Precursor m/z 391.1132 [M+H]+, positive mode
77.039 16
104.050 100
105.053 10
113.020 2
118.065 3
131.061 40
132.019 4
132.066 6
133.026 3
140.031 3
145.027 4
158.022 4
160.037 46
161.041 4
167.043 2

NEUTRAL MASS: 390.1052
CANDIDATE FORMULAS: C17H13F3N6O2 (+1.8 ppm), C12H27N2O6PS2 (+2.8 ppm), C9H18ClF3N10S (-4.6 ppm), C18H22Cl2F2N2O (-4.6 ppm), C17H19ClN6OS (+7.6 ppm); 172 CHNOPSFCl formulas within 10 ppm
FORMULA: C17H13F3N6O2
FRAGMENTS: 160.037 C7H5F3N+; 158.022 C7H3F3N+; 77.039 C6H5+
DIAGNOSTIC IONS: 77.039 = phenyl
SMILES: n1nc(-c2ccccc2)nn1CC(=O)NCC(=O)Nc1ccc(F)c(F)c1F
INSTRUMENT: Bruker timsTOF Pro 2
COLLISION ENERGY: 60 eV
CCS: 196.2
